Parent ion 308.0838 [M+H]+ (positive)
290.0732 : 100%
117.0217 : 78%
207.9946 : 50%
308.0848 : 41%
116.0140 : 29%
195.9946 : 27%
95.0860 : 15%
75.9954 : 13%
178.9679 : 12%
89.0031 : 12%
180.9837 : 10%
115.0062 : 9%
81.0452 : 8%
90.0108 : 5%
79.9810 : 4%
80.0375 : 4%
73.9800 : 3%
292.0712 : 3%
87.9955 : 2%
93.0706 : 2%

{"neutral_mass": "307.0757", "candidate_formulas": "C10H15F5NO2P (+1.5 ppm), C11H18ClN3O3S (+2.6 ppm), C13H19Cl2NO3 (+7.6 ppm), C12H19ClNO4P (+8.1 ppm), C10H15F2N5S2 (+9.2 ppm); 56 CHNOPSFCl formulas within 10 ppm", "formula": "C11H18ClN3O3S", "fragments": "290.0732 C11H17ClN3O2S+; 207.9946 C5H7ClN3O2S+; 195.9946 C4H7ClN3O2S+; 117.0217 C4H6ClN2+; 95.0860 C7H11+", "smiles": "O=S(=O)(NCC1(O)CCCCC1)c1c(Cl)cnn1C", "instrument": "Bruker timsTOF Pro 2", "collision_energy": "stepped 20/40/60 eV", "ccs": "166.6"}
